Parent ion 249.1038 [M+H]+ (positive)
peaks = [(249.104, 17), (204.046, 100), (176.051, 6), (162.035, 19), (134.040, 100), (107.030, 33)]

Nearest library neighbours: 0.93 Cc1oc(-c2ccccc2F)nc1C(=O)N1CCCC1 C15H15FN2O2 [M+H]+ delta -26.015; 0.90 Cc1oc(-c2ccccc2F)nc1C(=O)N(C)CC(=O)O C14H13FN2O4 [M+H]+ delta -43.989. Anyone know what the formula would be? C13H13FN2O2. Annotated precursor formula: C13H14FN2O2+. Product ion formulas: 204.046 C11H7FNO2+; 162.035 C9H5FNO+; 134.040 C8H5FN+. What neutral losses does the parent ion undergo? C2H7N (dimethylamine or ethylamine) to 204.046. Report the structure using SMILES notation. Cc1oc(-c2ccccc2F)nc1C(=O)N(C)C. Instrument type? Bruker timsTOF Pro 2. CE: stepped 20/40/60 eV. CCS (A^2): 152.3.
